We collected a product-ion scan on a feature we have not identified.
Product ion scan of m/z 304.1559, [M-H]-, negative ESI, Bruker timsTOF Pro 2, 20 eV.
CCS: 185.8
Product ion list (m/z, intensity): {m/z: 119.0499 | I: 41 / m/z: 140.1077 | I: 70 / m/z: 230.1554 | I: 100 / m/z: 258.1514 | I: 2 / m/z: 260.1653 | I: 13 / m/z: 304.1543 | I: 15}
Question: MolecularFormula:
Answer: C17H23NO4
Question: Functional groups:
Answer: carboxylic acid; amide; methoxy; benzene ring
Question: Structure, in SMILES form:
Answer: COc1ccc(CNC(=O)C2CCCC(C)C2)cc1C(=O)O
